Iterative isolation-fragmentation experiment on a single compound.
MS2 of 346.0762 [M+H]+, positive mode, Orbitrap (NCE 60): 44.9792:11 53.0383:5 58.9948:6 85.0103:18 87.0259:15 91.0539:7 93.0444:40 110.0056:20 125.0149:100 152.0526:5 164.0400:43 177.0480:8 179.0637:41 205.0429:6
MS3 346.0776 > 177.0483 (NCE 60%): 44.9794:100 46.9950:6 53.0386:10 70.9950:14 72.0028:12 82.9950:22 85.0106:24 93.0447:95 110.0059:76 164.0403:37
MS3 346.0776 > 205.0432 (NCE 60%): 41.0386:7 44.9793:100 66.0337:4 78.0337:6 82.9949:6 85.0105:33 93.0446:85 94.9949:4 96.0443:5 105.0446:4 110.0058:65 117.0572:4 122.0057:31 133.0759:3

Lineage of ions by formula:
C17H17ClN3OS+ -(C8H8ClNO)-> C9H9N2S+
C17H17ClN3OS+ -(C7H8ClN)-> C10H9N2OS+
Question: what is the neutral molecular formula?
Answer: C17H16ClN3OS
Question: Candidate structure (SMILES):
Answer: CCc1nc(-n2cccc2)sc1C(=O)NCc1ccccc1Cl
